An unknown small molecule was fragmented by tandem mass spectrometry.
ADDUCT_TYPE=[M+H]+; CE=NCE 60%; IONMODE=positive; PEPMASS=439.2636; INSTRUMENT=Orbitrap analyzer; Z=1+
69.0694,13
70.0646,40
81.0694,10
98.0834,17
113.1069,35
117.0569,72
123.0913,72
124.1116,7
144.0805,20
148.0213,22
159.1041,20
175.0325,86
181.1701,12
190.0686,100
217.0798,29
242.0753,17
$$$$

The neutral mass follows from [M+H]+ as 439.2636 - 1.0073 = 438.2563 Da.
Got 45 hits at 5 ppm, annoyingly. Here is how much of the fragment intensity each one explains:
C24H34N6S -0.6 ppm, 100%
C23H38N2O4S +2.5 ppm, 97%
C21H35FN6OS -3.2 ppm, 100%
Coverage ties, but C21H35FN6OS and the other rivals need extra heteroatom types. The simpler C24H34N6S is right (-0.6 ppm; RDBE 11).
Can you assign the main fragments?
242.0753 C13H12N3S+, loss of C11H23N3
181.1701 C11H21N2+, loss of C13H14N4S
124.1116 C8H14N+, loss of C16H21N5S
123.0913 C7H11N2+, loss of C17H24N4S
113.1069 C6H13N2+, loss of C18H22N4S
98.0834 C5H10N2+, loss of C19H25N4S
81.0694 C6H9+, loss of C18H26N6S
70.0646 C4H8N+, loss of C20H27N5S
69.0694 C5H9+, loss of C19H26N6S
Likely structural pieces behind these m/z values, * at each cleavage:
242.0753 *c1nn2cc(-c3ccc(C(C)C)cc3)nc2s1
181.1701 *CCC(CC*)CN1CCN(C)CC1
123.0913 *C(*)CN1CCN(C)CC1
113.1069 *CN1CCN(C)CC1
Best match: CC(C)c1ccc(-c2cn3nc(N4CCC(CN5CCN(C)CC5)CC4)sc3n2)cc1 [C24H34N6S]
Exact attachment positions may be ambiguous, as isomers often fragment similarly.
